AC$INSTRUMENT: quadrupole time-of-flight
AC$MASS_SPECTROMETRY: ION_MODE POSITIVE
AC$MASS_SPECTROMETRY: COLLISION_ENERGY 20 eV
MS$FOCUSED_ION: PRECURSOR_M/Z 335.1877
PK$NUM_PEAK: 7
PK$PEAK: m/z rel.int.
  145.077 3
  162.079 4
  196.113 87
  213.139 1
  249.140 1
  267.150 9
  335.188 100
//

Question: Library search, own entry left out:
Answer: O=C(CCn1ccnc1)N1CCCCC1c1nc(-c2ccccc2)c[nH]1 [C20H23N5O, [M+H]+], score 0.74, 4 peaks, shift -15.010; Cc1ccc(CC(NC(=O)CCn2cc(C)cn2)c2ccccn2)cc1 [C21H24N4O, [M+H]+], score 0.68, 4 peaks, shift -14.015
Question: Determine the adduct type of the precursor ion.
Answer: [M+H]+
Question: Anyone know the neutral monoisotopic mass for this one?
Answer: 334.1794
Question: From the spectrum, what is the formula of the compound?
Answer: C20H22N4O
Question: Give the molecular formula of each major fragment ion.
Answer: 267.150 C17H19N2O+; 196.113 C14H14N+; 162.079 C9H10N2O+
Question: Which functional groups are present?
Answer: amide, benzene ring, pyridine, pyrazole
Question: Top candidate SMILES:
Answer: Cc1ccc(CC(NC(=O)C(C)n2cccn2)c2ccccn2)cc1
